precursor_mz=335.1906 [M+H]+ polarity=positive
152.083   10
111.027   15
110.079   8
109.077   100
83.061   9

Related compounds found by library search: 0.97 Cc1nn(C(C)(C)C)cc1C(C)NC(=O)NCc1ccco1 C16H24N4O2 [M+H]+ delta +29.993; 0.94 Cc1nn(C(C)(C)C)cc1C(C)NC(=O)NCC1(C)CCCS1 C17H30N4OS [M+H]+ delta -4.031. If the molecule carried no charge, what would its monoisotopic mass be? 334.1827. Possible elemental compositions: C18H32Cl2O (+0.9 ppm), C17H26N4OS (+1.8 ppm), C15H28FN2O3P (+3.5 ppm), C13H26N4O6 (-5.7 ppm); 29 CHNOPSFCl formulas within 10 ppm. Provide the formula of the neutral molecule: C17H26N4OS. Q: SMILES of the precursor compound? Cc1ccc(CNC(=O)NC(C)c2cn(C(C)(C)C)nc2C)s1. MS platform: Bruker timsTOF Pro 2. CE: 40 eV. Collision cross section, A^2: 183.3.
